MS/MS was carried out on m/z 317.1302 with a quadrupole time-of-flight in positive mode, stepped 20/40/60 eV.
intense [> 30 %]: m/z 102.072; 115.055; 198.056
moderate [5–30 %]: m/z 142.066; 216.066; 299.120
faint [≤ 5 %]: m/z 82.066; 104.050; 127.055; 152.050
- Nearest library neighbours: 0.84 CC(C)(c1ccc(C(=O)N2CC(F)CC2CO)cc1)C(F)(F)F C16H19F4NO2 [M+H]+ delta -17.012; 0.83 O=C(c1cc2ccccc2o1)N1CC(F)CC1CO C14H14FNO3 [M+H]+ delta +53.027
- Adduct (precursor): [M+H]+
- Top-ranked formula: C17H17FN2O3
- Annotate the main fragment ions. 299.120 C17H16FN2O2+; 115.055 C6H8FO+; 102.072 C5H9FN+; 82.066 C5H8N+
- Substructures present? amide, alcohol, benzene ring, pyridine, pyrrolidine
- Candidate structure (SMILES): O=C(c1ccc(-c2ccccc2)[nH]c1=O)N1CC(F)CC1CO
- Common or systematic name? 3-[(2S,4S)-4-fluoro-2-(hydroxymethyl)pyrrolidine-1-carbonyl]-6-phenyl-1,2-dihydropyridin-2-one
